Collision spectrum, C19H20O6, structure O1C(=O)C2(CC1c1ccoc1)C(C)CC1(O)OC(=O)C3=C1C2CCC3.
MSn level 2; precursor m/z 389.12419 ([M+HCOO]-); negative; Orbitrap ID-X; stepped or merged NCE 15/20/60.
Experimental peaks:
BIG PEAKS: 343.11604
MID-SIZE PEAKS: 44.99777, 107.04986, 121.06558
SMALL PEAKS: 119.04996, 151.03957, 177.05519, 299.12692
